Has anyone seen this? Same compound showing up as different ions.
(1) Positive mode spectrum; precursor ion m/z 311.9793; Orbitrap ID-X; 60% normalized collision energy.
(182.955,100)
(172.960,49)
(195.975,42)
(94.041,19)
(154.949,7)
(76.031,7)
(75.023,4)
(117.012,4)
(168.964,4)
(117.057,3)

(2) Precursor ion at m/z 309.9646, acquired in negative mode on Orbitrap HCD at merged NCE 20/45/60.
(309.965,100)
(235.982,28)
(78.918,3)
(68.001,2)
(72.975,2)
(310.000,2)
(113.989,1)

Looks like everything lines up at 310.9720 from 311.9793 as [M+H]+, 310.9719 from 309.9646 as [M-H]- neutral.
1. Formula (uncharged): C11H10BrN3OS
2. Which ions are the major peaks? from the [M-H]- precursor, 235.982 C9H7BrN3-; 78.918 Br-
3. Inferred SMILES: CC(=NNC1=NC(=O)CS1)c1ccc(Br)cc1
